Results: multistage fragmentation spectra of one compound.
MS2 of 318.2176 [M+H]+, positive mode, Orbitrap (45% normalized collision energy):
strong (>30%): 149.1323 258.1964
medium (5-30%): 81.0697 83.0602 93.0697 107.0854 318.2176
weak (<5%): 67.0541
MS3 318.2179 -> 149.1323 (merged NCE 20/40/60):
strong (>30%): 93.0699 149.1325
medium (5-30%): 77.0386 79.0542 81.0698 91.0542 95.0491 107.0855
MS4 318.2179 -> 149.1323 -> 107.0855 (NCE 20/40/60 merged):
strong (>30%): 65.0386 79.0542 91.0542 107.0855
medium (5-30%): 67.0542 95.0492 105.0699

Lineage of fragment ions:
C18H28N3O2+ -(C7H11N3O2)-> C11H17+ -(C3H6)-> C8H11+
FORMULA: C18H27N3O2
SMILES: C1C2CC3CC1CC(CNC(CC1C=NC=N1)C(=O)OC)(C2)C3
NAME: M2 ion channel blocker
